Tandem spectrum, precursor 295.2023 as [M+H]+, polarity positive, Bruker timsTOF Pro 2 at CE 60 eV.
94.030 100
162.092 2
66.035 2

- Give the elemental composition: C16H26N2O3
- Assign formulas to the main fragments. 94.030 C5H4NO+
- Which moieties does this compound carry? amide; alcohol; methoxy
- Which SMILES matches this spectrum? COCC(C)(CCO)NC(=O)c1cccn1C1CCCC1
